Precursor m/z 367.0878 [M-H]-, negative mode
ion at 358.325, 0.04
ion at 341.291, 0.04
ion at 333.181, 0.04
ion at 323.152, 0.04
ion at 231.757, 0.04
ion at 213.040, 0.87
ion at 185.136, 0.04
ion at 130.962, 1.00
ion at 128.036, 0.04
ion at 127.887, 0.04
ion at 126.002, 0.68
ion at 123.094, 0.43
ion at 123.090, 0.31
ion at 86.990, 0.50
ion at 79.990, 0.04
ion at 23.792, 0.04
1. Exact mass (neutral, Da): 368.0952
2. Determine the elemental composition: C13H19F3N4OS2
3. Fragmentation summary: 86.990 C3H3OS-
4. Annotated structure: CC(Sc1nnc(NC2CCCCC2)s1)C(=O)NCC(F)(F)F
5. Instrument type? Bruker timsTOF Pro 2
6. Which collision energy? 60 eV
7. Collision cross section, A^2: 189.6
